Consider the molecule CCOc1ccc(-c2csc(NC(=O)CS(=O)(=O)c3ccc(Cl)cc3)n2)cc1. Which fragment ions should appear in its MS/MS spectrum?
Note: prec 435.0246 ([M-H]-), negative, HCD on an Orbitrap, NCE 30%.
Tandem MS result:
MZ = 188.977 214.956 125.016 194.018 195.022 63.962 193.097 41.998 194.100
height = 1.00 0.12 0.09 0.06 0.05 0.04 0.02 0.02 0.02
